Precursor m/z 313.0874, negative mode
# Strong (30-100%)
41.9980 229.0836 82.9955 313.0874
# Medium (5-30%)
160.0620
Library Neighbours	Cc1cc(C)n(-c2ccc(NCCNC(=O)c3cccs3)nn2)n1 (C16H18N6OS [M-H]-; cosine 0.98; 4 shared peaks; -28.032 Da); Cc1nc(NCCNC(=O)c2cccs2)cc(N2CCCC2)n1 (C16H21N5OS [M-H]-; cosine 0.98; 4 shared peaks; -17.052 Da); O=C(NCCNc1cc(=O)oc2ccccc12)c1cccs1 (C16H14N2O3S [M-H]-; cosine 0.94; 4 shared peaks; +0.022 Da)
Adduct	[M-H]-
Candidate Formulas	C14H14N6OS (-1.0 ppm), C21H14O3 (+1.2 ppm), C13H15F5O3 (+1.7 ppm), C9H14F4N6S (+3.2 ppm), C13H18N2O5S (+3.3 ppm); 30 CHNOPSFCl formulas within 5 ppm
Formula	C14H14N6OS
Precursor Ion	C14H13N6OS-
Fragments	229.0836 C10H9N6O-, 82.9955 C4H3S-, 41.9980 CNO-
Diagnostic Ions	41.9980 = cyanate
Smiles	O=C(NCCNc1ccc(-n2cccn2)nn1)c1cccs1
Instrument	Orbitrap ID-X
Collision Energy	NCE 20/30/60 merged
